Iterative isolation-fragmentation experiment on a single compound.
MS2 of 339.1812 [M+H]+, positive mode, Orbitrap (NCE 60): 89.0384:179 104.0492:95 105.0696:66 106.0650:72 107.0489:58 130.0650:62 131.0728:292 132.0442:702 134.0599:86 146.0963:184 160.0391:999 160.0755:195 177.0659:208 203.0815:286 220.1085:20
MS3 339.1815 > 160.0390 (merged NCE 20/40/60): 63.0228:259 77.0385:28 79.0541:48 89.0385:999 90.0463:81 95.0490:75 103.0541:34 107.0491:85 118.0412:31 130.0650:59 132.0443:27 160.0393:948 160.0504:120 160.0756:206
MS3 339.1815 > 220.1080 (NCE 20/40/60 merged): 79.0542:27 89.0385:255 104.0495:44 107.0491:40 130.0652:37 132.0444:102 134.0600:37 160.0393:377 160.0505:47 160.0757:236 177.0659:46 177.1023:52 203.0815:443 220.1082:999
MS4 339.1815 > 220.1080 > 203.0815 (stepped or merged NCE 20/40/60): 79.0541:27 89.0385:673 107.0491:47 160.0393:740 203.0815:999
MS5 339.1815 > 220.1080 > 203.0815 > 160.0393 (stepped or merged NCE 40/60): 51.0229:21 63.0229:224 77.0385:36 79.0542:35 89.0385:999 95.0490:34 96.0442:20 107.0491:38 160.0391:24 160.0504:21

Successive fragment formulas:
C19H23N4O2+ -(C10H17N3)-> C9H6NO2+
C19H23N4O2+ -(C8H9N)-> C11H14N3O2+ -(H3N)-> C11H11N2O2+ -(C2H5N)-> C9H6NO2+
1. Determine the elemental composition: C19H22N4O2
2. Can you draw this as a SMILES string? c1ccc2c(c1)N(C)CCN(C(=O)c1ccc(CNC(N)=O)cc1)C2
